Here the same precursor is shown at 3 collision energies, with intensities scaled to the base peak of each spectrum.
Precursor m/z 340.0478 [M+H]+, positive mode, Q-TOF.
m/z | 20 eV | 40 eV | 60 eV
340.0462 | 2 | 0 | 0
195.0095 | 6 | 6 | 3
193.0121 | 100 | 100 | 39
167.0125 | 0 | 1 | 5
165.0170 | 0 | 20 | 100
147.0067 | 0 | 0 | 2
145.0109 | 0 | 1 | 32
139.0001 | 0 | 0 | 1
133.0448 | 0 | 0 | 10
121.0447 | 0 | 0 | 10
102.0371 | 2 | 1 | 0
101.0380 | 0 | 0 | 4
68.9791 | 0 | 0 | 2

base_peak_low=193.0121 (C10H6FOS+); base_peak_high=165.0170 (C9H6FS+)
Fragments: 193.0121 C10H6FOS+; 165.0170 C9H6FS+; 145.0109 C9H5S+
Formula: C15H14FNO3S2
Smiles: Cc1c(C(=O)NC2(C(=O)O)CCSC2)sc2cccc(F)c12
